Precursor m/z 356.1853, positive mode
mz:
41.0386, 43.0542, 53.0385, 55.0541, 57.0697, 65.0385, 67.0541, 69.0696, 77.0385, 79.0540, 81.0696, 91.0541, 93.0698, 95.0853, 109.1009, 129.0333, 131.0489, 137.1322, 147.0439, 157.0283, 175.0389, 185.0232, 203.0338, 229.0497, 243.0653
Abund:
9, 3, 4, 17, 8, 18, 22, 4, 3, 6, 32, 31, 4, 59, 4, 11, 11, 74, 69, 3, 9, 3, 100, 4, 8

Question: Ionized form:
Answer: [M+NH4]+
Question: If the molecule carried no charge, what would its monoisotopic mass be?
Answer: 338.1518
Question: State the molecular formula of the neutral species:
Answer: C21H22O4
Question: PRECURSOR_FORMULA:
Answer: C21H26NO4+
Question: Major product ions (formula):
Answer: 203.0338 C11H7O4+; 137.1322 C10H17+; 81.0696 C6H9+; 67.0541 C5H7+; 65.0385 C5H5+
Question: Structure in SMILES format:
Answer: CC(C)=CCCC(C)=CCOc1c2occc2cc2ccc(=O)oc12
Question: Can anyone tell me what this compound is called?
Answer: 8-geranyloxypsoralen
Question: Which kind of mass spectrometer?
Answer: Orbitrap ID-X, MSn scans merged into one pseudo-MS2
Question: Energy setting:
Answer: NCE 15/20/40/60 merged
